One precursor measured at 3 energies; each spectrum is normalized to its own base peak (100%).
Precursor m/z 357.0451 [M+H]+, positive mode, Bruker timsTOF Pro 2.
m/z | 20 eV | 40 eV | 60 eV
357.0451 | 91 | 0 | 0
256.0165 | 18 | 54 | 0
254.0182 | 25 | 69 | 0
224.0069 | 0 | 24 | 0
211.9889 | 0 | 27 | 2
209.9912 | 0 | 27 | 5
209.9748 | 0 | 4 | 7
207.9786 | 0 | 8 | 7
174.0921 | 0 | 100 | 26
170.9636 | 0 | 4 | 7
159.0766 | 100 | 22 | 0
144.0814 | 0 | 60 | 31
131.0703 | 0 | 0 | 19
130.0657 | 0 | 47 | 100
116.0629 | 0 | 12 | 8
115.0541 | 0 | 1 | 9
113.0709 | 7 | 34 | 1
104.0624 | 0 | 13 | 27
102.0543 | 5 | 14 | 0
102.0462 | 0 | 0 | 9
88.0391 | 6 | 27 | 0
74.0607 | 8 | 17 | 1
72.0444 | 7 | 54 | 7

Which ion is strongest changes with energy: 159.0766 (C6H11N2O3+) at the low end, 130.0657 (C9H8N+) at the high end.
- Composition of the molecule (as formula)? C14H17BrN2O4
- 2D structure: O=C(O)CNC(=O)CN1CCOC(c2ccccc2Br)C1
